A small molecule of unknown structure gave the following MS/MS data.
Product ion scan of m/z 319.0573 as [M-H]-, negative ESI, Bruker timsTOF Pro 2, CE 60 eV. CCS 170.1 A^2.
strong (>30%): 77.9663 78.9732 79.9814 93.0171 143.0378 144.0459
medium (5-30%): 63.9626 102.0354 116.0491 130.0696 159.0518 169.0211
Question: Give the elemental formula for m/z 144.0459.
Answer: C9H6NO-
Question: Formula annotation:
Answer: C12H14F2N2O4S
Question: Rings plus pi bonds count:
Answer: 6
Question: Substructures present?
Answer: amide; alcohol; sulfonamide; benzene ring
Question: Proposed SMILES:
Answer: Cc1c(C(=O)N2CC(O)(C(F)F)C2)cccc1S(N)(=O)=O
